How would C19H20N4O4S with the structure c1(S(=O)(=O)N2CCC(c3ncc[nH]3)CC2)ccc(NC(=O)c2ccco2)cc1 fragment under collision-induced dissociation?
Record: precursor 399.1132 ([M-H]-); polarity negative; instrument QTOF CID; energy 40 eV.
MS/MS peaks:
(117.0219, 3%);(118.0307, 15%) "C7H4NO-";(121.0773, 52%) "C7H9N2-";(181.9919, 82%) "C7H4NO3S-";(185.0484, 100%);(197.0030, 16%) "C7H5N2O3S-";(201.0432, 20%);(249.0096, 3%);(250.0189, 18%) "C11H8NO4S-";(265.0288, 6%) "C11H9N2O4S-";(267.1249, 2%);(277.0296, 3%) "C12H9N2O4S-";(331.0884, 46%) "C15H15N4O3S-";(399.1135, 37%) "C19H19N4O4S-"
Ion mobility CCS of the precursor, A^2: 187.7
